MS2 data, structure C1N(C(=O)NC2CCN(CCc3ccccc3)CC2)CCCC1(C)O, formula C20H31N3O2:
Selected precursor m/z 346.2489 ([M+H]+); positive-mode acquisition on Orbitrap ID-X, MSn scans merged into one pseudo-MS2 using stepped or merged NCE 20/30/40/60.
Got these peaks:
Product m/z | rel. int.
51.0229 | 27
77.0385 | 29
79.0542 | 23
95.0491 | 22
103.0542 | 16
105.0698 | 100
139.0866 | 11
231.1494 | 47
